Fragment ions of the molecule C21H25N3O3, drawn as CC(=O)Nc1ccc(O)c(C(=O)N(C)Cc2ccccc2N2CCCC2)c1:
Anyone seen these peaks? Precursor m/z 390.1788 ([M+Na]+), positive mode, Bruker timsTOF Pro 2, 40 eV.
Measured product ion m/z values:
<peaks>
104.0331 / 3
118.0668 / 8 = C8H8N+
160.1122 / 100 = C11H14N+
168.0517 / 5
187.0562 / 4
359.1411 / 5 = C20H20N2NaO3+
</peaks>
Collision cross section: 193.7
